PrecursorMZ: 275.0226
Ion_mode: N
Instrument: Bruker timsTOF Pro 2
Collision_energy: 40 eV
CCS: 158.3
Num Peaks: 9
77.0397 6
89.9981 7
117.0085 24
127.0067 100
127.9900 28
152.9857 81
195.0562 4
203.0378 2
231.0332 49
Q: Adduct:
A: [M-H]-
Q: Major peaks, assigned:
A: 231.0332 C12H8ClN2O-, 195.0562 C12H7N2O-, 152.9857 C6H2ClN2O-, 127.0067 C5H4ClN2-, 117.0085 C6HN2O-, 77.0397 C6H5-
Q: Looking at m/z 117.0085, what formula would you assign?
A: C6HN2O-
Q: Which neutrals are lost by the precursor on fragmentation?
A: CO2 (carbon dioxide) to 231.0332
Q: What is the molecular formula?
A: C13H9ClN2O3
Q: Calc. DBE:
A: 10
Q: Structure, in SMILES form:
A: c1(C(=O)O)ccccc1C(=O)Nc1ccc(Cl)cn1
